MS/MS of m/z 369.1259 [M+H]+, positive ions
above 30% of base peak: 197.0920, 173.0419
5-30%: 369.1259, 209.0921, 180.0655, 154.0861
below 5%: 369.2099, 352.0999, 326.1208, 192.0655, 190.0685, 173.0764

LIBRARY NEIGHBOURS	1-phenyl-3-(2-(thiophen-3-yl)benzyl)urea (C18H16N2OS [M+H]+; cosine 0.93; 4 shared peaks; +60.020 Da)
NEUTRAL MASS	368.1195
FORMULA	C20H20N2O3S
FRAGMENTS	209.0921 C10H13N2O3+, 197.0920 C9H13N2O3+, 180.0655 C9H10NO3+, 173.0419 C11H9S+, 154.0861 C8H12NO2+
SMILES	c1cscc1-c1ccccc1CNC(=O)Nc1cc(OC)cc(OC)c1
INSTRUMENT	Orbitrap ID-X
COLLISION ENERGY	15% (normalized)
